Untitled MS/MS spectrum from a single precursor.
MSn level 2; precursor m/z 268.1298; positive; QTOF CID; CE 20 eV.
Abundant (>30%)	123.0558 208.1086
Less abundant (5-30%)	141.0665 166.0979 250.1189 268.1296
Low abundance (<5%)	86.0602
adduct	[M+H]+
fragments	250.1189 C12H16N3O3+, 208.1086 C10H14N3O2+, 166.0979 C8H12N3O+, 123.0558 C6H7N2O+
neutral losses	H2O (water) to 250.1189, C2H4O2 (acetic acid) to 208.1086
formula	C12H17N3O4
rdbe	6
groups	carboxylic acid, amide, morpholine, pyrazole
smiles	Cc1cc(C(=O)N2CCOCC2CC(=O)O)nn1C
name	2-[4-(1,5-dimethyl-1H-pyrazole-3-carbonyl)morpholin-3-yl]acetic acid
